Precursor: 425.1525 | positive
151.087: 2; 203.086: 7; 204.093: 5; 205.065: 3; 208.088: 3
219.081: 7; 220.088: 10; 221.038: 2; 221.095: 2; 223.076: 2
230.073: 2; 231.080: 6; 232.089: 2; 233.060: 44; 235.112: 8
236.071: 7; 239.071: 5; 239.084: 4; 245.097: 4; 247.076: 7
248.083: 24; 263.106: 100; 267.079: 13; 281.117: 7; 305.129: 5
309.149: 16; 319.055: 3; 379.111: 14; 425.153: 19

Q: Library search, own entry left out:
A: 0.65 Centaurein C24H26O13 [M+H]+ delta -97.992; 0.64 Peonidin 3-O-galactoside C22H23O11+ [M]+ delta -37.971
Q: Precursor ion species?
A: [M+H]+
Q: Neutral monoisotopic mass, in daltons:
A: 424.1457
Q: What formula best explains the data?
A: C23H24N2O4S
Q: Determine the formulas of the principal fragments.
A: 309.149 C20H21O3+; 263.106 C18H15O2+; 248.083 C17H12O2+
Q: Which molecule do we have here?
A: ETHYL 5-(2-METHOXYNAPHTHALEN-1-YL)-3-OXO-7-PROPYL-2H,3H,5H-[1,3]THIAZOLO[3,2-A]PYRIMIDINE-6-CARBOXYLATE
Q: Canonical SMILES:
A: CCCC1=C(C(=O)OCC)C(c2c(OC)ccc3ccccc23)N2C(=O)CSC2=N1
Q: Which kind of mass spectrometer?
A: Orbitrap ID-X
Q: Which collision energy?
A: NCE 20/30/60 merged
